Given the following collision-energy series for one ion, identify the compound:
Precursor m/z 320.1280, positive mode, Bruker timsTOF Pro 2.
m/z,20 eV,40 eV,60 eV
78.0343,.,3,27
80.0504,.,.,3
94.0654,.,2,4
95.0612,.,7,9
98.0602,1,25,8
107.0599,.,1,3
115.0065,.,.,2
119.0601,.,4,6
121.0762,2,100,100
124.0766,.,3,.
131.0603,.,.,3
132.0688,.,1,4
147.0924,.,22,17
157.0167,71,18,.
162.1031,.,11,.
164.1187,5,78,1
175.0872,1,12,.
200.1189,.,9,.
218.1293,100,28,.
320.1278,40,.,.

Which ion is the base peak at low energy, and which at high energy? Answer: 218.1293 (C12H16N3O+) and 121.0762 (C7H9N2+), respectively.
What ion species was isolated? [M+H]+. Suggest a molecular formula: C15H18ClN5O. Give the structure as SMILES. O=C(CCn1cc(Cl)cn1)N1CCN(c2ccccn2)CC1.
